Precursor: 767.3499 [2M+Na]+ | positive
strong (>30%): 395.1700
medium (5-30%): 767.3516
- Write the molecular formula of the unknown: C19H24N4O4
- Ring/double-bond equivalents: 10
- MS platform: Bruker timsTOF Pro 2
- CE: 20 eV
- Collision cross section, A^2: 280.7
